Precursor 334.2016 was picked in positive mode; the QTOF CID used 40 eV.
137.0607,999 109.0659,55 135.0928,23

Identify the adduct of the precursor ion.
[M+H]+
Possible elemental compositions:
C19H27NO4 (+0.9 ppm), C17H29F2NOS (+1.6 ppm), C9H25F2N7O4 (+2.1 ppm), C14H28ClN5O2 (+3.5 ppm), C10H26F3N7S (+6.2 ppm); 21 CHNOPSFCl formulas within 10 ppm
Identify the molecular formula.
C19H27NO4
Q: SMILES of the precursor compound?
O(C)c1ccc(CNC(=O)C2CC(C)(O)C2)c(OC2CCCC2)c1
